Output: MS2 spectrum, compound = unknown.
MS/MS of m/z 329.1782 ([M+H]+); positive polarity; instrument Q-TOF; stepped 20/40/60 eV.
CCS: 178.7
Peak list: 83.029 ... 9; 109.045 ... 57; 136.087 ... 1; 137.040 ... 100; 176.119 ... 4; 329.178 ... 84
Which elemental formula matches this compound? C18H21FN4O
Structure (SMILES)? Cc1cc(C(=O)N2CCCC(c3nncn3C3CC3)C2)ccc1F
